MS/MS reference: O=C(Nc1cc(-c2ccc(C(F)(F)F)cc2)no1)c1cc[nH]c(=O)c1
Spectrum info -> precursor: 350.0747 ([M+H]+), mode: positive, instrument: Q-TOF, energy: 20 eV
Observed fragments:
350.0750 999 C16H11F3N3O3+
139.0507 719 C6H7N2O2+
165.0301 659
212.0323 424 C10H5F3NO+
179.0460 269
122.0240 210 C6H4NO2+
121.0399 185 C6H5N2O+
140.0347 168
230.0427 90
330.0684 88 C16H10F2N3O3+
263.0625 69
307.0671 52
142.0467 50
308.0660 41
184.0363 32 C9H5F3N+
186.0531 31 C9H7F3N+
210.0341 22
Ion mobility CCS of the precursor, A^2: 188.8
